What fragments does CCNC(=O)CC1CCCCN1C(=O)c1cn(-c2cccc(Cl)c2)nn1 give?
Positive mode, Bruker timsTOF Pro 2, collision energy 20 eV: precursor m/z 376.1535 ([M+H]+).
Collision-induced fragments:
BEGIN PEAKS
• 84.081; 3%
• 169.134; 3%
• 180.021; 2%
• 181.134; 2%
• 211.145; 22%
• 221.129; 3%
• 233.085; 9%
• 261.079; 6%
• 265.074; 3%
• 289.086; 93%
• 331.096; 100%
• 348.148; 3%
• 376.154; 11%
END PEAKS
CCS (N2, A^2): 194.4
